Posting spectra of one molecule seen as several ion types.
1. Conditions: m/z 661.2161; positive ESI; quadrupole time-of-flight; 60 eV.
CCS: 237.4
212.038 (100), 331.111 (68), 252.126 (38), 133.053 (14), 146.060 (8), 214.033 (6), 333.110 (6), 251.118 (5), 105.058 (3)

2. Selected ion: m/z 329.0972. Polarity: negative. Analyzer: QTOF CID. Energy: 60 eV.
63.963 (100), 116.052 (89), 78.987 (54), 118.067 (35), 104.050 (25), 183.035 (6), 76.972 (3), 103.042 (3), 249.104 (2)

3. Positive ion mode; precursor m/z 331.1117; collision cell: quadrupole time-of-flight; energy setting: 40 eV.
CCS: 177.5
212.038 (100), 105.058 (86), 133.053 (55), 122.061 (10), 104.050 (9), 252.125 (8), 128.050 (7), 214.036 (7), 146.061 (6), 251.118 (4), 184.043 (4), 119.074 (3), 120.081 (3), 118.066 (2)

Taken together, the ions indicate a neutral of 330.1044 from 661.2161 as [2M+H]+; 330.1045 from 329.0972 as [M-H]-; 330.1044 from 331.1117 as [M+H]+.
Formula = C17H18N2O3S
Fragments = from the [M+H]+ precursor, 252.125 C16H16N2O+; 212.038 C9H10NO3S+; 133.053 C8H7NO+; 105.058 C7H7N+; 104.050 C7H6N+
Smiles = Cc1ccc(C(=O)N2CCc3ccccc32)cc1NS(C)(=O)=O
Name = N-[5-(2,3-dihydro-1H-indole-1-carbonyl)-2-methylphenyl]methanesulfonamide
